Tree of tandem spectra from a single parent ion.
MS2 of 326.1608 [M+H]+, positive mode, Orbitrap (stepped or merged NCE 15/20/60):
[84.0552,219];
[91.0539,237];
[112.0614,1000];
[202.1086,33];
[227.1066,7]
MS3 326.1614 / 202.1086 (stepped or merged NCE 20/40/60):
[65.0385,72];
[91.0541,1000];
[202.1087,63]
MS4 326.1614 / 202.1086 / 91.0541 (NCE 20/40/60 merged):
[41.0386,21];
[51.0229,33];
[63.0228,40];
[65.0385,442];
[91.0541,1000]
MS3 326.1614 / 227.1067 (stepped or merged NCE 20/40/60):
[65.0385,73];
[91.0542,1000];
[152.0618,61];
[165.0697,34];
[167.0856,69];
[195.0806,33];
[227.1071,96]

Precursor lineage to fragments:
C17H20N5O2+, minus C7H8O2 gives C10H12N5+, minus C3H5N5 gives C7H7+
C17H20N5O2+, minus C2H5N5 gives C15H15O2+
1. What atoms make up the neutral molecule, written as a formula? C17H19N5O2
2. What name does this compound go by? N-[4-(benzyloxy)-3-methoxybenzyl]-N-(2-methyl-2H-tetraazol-5-yl)amine
3. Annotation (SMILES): COc1cc(CNc2nnn(C)n2)ccc1OCc1ccccc1
